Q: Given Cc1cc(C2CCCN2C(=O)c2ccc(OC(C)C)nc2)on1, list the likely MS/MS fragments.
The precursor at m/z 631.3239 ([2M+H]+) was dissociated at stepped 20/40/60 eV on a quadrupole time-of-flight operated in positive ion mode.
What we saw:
SMALL (≤ 5 %): 136.0779 / 191.0806 [C10H11N2O2+]. MEDIUM (5–30 %): 70.0664 [C4H8N+] / 112.0764 [C6H10NO+] / 122.0241 [C6H4NO2+] / 124.0774 [C7H10NO+] / 153.1032 [C8H13N2O+]. LARGE (> 30 %): 274.1193 [C14H16N3O3+] / 316.1657 [C17H22N3O3+].
